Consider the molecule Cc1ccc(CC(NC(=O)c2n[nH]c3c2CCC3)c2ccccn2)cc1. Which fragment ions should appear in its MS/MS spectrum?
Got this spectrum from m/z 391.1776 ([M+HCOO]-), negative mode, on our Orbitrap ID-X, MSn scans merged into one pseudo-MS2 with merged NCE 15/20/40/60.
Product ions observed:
44.9977 28
150.0674 62 C7H8N3O-
240.1019 23
345.1713 100 C21H21N4O-
